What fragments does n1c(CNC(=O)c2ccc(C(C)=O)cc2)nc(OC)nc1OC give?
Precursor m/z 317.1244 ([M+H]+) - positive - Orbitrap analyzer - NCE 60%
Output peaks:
43.018  3 C2H3O+ | 72.044  15 | 91.054  64 C7H7+ | 97.039  4 | 119.049  19 C8H7O+ | 137.059  6 | 147.044  100 C9H7O2+ | 147.055  20
